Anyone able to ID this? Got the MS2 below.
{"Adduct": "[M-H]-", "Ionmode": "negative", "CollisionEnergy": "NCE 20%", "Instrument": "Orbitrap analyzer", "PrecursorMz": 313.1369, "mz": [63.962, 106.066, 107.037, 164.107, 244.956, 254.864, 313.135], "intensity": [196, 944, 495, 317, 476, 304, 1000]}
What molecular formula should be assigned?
C18H22N2OS
Annotation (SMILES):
CCCCOc1ccc(NC(=S)Nc2ccc(C)cc2)cc1
